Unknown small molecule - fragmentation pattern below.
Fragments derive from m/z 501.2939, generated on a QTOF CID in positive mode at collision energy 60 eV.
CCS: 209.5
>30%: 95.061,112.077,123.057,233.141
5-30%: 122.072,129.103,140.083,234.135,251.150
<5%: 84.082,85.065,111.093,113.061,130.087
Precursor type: [2M+H]+
What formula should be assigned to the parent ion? C24H37N8O4+
Determine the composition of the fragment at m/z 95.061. C5H7N2+
What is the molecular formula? C12H18N4O2
Propose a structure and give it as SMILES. Cc1cc(CC(=O)NC2CCC(=O)NC2C)n[nH]1
Compound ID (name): 2-(5-methyl-1H-pyrazol-3-yl)-N-(2-methyl-6-oxopiperidin-3-yl)acetamide
